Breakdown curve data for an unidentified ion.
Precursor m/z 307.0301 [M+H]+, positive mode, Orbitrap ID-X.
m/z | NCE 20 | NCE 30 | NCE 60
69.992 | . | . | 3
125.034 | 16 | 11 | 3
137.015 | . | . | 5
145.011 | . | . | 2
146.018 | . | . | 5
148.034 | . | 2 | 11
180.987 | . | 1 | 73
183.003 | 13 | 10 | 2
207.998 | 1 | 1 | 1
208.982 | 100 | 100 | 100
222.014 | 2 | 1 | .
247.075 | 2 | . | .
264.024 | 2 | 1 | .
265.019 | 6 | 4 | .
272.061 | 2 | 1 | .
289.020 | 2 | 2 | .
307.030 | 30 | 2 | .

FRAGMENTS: 208.982 C10H6ClOS+, 183.003 C9H8ClS+, 180.987 C9H6ClS+, 148.034 C9H8S+, 125.034 C5H5N2O2+
FORMULA: C14H11ClN2O2S
SMILES: Cc1ccc2c(Cl)c(C(=O)Nc3cc(C)on3)sc2c1
